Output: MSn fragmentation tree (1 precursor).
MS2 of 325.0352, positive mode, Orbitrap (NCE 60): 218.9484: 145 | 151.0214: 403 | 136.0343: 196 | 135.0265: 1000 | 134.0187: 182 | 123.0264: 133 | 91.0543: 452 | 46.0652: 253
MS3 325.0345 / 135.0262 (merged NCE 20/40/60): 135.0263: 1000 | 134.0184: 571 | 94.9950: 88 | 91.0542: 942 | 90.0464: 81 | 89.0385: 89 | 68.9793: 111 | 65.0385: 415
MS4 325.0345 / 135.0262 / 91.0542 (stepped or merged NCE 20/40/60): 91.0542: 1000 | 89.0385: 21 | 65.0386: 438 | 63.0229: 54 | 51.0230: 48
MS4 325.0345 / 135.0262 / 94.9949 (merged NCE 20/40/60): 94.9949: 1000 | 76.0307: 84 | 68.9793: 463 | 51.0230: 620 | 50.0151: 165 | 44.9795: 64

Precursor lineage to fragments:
C10H17N2O4S3+, minus C2H10N2O4S2 gives C8H7S+, minus CS gives C7H7+
C10H17N2O4S3+, minus C2H10N2O4S2 gives C8H7S+, minus C3H4 gives C5H3S+
Q: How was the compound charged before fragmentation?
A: [M+H]+
Q: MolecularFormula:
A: C10H16N2O4S3
Q: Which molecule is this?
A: dorzolamide
Q: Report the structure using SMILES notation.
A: CCNC1CC(C)S(=O)(=O)c2sc(S(N)(=O)=O)cc21
